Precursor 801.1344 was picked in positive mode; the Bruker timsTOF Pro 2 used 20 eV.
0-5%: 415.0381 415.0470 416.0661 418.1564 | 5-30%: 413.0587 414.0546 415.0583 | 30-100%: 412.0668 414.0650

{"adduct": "[2M+Na]+", "neutral_mass": "389.0739", "formula": "C18H20BrN3O2", "rdbe": "10"}
